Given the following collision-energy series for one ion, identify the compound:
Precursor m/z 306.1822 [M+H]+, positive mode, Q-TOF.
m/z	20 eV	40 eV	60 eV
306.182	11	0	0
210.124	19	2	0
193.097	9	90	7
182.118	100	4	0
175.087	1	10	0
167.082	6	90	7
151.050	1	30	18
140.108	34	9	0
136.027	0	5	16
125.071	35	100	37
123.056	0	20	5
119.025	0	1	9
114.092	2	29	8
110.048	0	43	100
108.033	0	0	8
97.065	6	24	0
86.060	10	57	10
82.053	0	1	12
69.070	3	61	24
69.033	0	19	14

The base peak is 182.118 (C10H16NO2+) when the collision energy is low and 110.048 (C5H6N2O+) when it is high.
Q: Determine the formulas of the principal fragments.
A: 210.124 C10H16N3O2+; 193.097 C10H13N2O2+; 182.118 C10H16NO2+; 175.087 C10H11N2O+; 167.082 C8H11N2O2+; 151.050 C7H7N2O2+; 140.108 C8H14NO+; 136.027 C6H4N2O2+
Q: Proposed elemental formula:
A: C16H23N3O3
Q: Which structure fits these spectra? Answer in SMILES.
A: COc1ccc(NC(=O)CC(C)NC(=O)C2CCCC2)cn1
Q: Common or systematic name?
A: 3-(cyclopentylformamido)-N-(6-methoxypyridin-3-yl)butanamide
